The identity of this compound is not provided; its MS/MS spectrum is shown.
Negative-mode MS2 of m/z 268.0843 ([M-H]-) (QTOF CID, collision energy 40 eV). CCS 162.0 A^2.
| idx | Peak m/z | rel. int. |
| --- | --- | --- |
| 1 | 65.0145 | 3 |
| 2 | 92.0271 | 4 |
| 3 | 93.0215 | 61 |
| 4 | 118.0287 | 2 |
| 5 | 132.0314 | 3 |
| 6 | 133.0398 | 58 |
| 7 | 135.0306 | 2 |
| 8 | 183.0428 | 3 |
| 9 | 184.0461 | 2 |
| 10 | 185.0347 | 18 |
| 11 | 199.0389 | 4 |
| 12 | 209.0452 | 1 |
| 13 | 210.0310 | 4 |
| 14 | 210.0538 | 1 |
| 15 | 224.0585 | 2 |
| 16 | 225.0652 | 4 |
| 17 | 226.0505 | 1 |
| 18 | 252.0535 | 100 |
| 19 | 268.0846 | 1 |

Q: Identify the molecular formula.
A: C13H11N5O2
Q: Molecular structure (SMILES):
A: COc1ccc(C(=O)Nc2ccnc3ncnn23)cc1
